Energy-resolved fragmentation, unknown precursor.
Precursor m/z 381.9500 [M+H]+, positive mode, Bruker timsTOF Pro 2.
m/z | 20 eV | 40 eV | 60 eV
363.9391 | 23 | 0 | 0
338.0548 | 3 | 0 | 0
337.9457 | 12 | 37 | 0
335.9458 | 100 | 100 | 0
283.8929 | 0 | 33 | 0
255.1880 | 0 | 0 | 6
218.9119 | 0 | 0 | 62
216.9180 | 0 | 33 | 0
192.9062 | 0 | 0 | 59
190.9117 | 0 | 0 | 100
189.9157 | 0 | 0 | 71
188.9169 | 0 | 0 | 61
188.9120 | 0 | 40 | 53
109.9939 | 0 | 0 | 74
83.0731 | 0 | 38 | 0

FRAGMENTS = 363.9391 C12H12BrClNO3S+; 335.9458 C11H12BrClNO2S+; 283.8929 C10H4BrClNS+; 218.9119 C6H4BrO2S+; 83.0731 C5H9N+
FORMULA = C12H13BrClNO4S
SMILES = O=C(O)C1CCCN(S(=O)(=O)c2cccc(Br)c2Cl)C1
